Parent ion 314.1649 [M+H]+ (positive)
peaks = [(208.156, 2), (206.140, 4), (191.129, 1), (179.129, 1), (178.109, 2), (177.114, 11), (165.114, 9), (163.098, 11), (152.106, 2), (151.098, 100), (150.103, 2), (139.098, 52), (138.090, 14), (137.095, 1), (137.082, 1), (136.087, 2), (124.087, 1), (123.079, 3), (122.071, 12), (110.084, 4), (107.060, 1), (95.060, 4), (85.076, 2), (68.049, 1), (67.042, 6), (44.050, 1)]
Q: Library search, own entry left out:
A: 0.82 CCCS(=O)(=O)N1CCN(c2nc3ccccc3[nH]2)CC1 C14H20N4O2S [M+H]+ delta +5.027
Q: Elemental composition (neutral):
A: C13H23N5O2S
Q: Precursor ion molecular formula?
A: C13H24N5O2S+
Q: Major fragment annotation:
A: 151.098 C7H11N4+; 139.098 C6H11N4+; 138.090 C6H10N4+
Q: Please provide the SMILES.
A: CCCS(=O)(=O)N1CCN(c2cc(N(C)C)cnn2)CC1
Q: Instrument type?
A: Orbitrap ID-X
Q: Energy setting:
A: NCE 60%
